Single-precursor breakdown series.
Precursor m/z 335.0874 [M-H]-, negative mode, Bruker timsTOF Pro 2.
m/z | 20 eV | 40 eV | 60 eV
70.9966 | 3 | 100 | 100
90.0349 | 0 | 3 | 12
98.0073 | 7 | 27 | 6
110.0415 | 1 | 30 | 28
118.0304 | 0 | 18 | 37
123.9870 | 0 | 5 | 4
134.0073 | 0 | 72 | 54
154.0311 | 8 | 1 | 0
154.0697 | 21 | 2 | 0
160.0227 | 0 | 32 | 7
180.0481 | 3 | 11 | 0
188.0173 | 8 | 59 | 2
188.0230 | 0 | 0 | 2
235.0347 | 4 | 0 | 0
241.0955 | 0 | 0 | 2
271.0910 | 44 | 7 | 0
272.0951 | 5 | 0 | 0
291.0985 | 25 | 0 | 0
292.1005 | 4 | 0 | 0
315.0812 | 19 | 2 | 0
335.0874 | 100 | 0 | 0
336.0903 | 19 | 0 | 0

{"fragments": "315.0812 C16H15N2O3S-, 291.0985 C15H16FN2OS-, 271.0910 C15H15N2OS-, 180.0481 C9H10NOS-, 154.0697 C8H12NS-, 118.0304 C7H4NO-, 110.0415 C6H5FN-, 98.0073 C4H4NS-", "formula": "C16H17FN2O3S", "smiles": "CC(C)(C)c1nc(CC(=O)Nc2cc(C(=O)O)ccc2F)cs1"}
